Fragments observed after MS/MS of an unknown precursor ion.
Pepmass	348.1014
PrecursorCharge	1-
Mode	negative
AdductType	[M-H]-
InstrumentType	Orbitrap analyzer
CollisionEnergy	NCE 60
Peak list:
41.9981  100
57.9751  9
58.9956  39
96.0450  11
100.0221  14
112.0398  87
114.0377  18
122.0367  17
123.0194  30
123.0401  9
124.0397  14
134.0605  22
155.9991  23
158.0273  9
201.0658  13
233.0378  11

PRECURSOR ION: C16H18N3O4S-
FRAGMENTS: 112.0398 C5H6NO2-, 58.9956 C2H3S-, 41.9981 CNO-
FORMULA: C16H19N3O4S
GROUPS: carboxylic acid; amide; lactam; primary amine; thioether
SMILES: CC1=C(C(=O)O)N2C(=O)C(NC(=O)C(N)C3=CCC=CC3)C2SC1
NAME: cephradine
